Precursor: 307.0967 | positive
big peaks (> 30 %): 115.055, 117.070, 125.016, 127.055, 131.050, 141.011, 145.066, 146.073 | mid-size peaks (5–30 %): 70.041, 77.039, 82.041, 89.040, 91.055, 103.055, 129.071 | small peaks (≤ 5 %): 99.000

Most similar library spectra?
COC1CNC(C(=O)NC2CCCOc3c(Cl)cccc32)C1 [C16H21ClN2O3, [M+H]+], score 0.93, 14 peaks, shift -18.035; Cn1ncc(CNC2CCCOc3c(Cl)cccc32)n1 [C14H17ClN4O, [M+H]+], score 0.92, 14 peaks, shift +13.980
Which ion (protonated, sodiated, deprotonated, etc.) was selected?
[M+H]+
Determine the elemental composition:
C14H15ClN4O2
Index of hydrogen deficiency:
9
Which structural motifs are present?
amide, benzene ring, aryl chloride
Structure, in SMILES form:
O=C(Cn1ccnn1)NC1CCCOc2c(Cl)cccc21
Instrument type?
Bruker timsTOF Pro 2
Energy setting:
60 eV
Collision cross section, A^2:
173.1
